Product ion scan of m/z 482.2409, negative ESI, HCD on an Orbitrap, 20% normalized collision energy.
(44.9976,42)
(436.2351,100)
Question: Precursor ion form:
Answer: [M+HCOO]-
Question: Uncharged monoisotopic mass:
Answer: 437.2427
Question: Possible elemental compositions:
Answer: C24H31N5O3 (0.0 ppm), C15H33FN9O3P (-0.2 ppm), C22H33F2N5S (+0.5 ppm); 35 CHNOPSFCl formulas within 5 ppm
Question: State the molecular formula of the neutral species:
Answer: C24H31N5O3
Question: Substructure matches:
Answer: amide; secondary amine; carbamate; benzene ring; pyridine; piperidine; piperazine
Question: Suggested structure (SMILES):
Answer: CCOC(=O)N1CCC(NC(=O)c2ccnc(N3CCNC(c4ccccc4)C3)c2)CC1
Question: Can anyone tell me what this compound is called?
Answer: ETHYL 4-[2-(3-PHENYLPIPERAZIN-1-YL)PYRIDINE-4-AMIDO]PIPERIDINE-1-CARBOXYLATE
